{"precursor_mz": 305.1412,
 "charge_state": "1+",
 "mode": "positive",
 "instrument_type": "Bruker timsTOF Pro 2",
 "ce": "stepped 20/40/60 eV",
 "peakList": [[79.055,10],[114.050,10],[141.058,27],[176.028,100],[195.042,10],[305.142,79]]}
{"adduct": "[M+H]+", "candidate_formulas": "C17H21ClN2O (-1.0 ppm), C9H23Cl2FN6 (-2.0 ppm), C14H22ClFN2O2 (-4.8 ppm), C10H23F2N2O4P (-8.0 ppm); 35 CHNOPSFCl formulas within 10 ppm", "formula": "C17H21ClN2O", "smiles": "CC1CC(CO)CCN1Cc1cc(Cl)cc2cccnc12"}
